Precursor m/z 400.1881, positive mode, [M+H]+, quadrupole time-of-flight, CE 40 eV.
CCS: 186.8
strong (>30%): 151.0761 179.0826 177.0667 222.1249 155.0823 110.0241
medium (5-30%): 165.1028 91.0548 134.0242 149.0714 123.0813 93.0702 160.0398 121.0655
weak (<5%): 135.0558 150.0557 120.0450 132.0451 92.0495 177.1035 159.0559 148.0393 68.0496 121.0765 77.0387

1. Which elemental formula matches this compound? C21H25N3O5
2. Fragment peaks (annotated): 222.1249 C11H16N3O2+; 179.0826 C9H11N2O2+; 177.0667 C9H9N2O2+; 165.1028 C9H13N2O+; 155.0823 C7H11N2O2+; 151.0761 C9H11O2+; 110.0241 C5H4NO2+; 91.0548 C7H7+
3. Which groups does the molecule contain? amide, methoxy, benzene ring, pyrrolidine
4. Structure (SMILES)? COc1cccc(OC)c1CC(=O)N1CC2CC1C2c1ocnc1C(=O)N(C)C
5. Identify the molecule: 5-{2-[2-(2,6-dimethoxyphenyl)acetyl]-2-azabicyclo[2.1.1]hexan-5-yl}-N,N-dimethyl-1,3-oxazole-4-carboxamide
